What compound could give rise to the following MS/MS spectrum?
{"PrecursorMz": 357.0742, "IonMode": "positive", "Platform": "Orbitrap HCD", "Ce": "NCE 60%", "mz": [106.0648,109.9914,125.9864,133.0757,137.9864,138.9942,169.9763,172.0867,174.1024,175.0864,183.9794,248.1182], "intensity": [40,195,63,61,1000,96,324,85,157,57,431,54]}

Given [M+H]+, one obtains M = 357.0742 - 1.0073 = 356.0669 Da.
Mass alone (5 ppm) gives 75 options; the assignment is C17H13ClN4O3, error -2.0 ppm, RDBE 13.
Formulas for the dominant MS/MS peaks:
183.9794 C7H3ClNO3+, loss of C10H11N3
174.1024 C10H12N3+, loss of C7H2ClNO3
172.0867 C10H10N3+, loss of C7H4ClNO3
138.9942 C7H4ClO+, loss of C10H10N4O2
109.9914 C6H3Cl+, loss of C11H11N4O3
Fragments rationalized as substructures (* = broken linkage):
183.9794 *C(=O)c1cc([N+](=O)[O-])ccc1Cl
174.1024 *Nc1cc(C)nn1-c1ccccc1
172.0867 *Nc1cc(C)nn1-c1ccccc1
138.9942 *C(=O)c1cc(*)ccc1Cl
Structure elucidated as Cc1cc(NC(=O)c2cc([N+](=O)[O-])ccc2Cl)n(-c2ccccc2)n1; its formula is C17H13ClN4O3.
